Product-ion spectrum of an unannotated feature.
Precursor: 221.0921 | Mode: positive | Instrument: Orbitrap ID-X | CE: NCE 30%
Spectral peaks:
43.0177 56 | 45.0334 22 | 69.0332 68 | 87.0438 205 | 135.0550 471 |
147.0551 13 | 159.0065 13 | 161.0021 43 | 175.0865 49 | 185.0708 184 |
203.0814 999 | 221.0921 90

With [M+H]+ as the ion type, we get M = 221.0921 - 1.0073 = 220.0848.
Candidates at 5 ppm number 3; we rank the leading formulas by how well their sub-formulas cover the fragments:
C11H12N2O3 +0.1 ppm, 89%
C6H13ClN6O +4.0 ppm, 7%
C9H14F2N2S +1.1 ppm, 0%
Result: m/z 87.0438 explained (C4H7O2+, C11H12N2O3); not explained (C6H13ClN6O).
Note: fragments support C11H12N2O3 best. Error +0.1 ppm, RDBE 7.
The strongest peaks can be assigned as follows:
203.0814 C11H11N2O2+, loss of water (H2O)
185.0708 C11H9N2O+, loss of two waters (H4O2)
175.0865 C10H11N2O+, loss of formic acid (or H2O + CO) (CH2O2)
135.0550 C7H7N2O+, loss of C4H6O2
87.0438 C4H7O2+, loss of C7H6N2O
69.0332 C4H5O+, loss of C7H8N2O2
43.0177 C2H3O+, loss of C9H10N2O2
Answer: C11H12N2O3, O=C(O)CCCNc1nc2ccccc2o1
